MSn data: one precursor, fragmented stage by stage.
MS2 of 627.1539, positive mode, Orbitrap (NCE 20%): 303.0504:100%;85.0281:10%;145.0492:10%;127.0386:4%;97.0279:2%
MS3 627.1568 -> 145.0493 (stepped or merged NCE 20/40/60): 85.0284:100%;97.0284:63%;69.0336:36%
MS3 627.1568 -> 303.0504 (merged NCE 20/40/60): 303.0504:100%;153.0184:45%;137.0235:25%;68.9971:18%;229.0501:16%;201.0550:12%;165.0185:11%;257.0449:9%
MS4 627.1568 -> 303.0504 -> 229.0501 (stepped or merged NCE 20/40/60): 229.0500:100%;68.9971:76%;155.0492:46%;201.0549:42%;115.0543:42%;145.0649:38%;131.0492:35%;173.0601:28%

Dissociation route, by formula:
C27H31O17+ -(C21H22O13)-> C6H9O4+
C27H31O17+ -(C12H20O10)-> C15H11O7+
1. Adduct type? [M+H]+
2. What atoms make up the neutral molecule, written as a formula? C27H30O17
3. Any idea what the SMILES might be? O=c1c(OC2OC(CO)C(O)C(O)C2OC2OC(CO)C(O)C(O)C2O)c(-c2ccc(O)c(O)c2)oc2cc(O)cc(O)c12
4. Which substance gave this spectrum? Baimaside
